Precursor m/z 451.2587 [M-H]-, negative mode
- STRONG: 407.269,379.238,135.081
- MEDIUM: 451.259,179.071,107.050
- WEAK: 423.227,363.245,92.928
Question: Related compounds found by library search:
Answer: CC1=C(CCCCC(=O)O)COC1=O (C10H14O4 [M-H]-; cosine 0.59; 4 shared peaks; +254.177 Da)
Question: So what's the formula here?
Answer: C27H36N2O4
Question: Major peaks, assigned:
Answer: 407.269 C26H35N2O2-, 379.238 C24H31N2O2-, 135.081 C9H11O-
Question: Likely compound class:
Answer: Phenylpiperidines
Question: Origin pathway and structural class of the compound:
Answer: Terpenoids > Diterpenoids > Abietane diterpenoids
Question: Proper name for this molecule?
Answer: Repaglinide
Question: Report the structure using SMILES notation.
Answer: CCOc1cc(CC(=O)NC(CC(C)C)c2ccccc2N2CCCCC2)ccc1C(=O)O
Question: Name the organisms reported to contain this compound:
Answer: Salvia regla
Question: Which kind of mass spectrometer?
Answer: Orbitrap ID-X
Question: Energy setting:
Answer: 20% (normalized)
